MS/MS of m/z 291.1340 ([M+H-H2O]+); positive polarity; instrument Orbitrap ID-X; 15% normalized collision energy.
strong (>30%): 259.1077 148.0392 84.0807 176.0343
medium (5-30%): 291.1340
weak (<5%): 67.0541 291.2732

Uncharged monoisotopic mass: 308.1372
Neutral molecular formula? C15H20N2O5
Exercise: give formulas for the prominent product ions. 259.1077 C14H15N2O3+, 176.0343 C9H6NO3+, 148.0392 C8H6NO2+, 84.0807 C5H10N+, 67.0541 C5H7+
Ring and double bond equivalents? 7
Which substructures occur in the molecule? amide, alcohol, methoxy, benzene ring
Annotated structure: COCCC(C)(O)CNC(=O)Cn1c(=O)oc2ccccc21
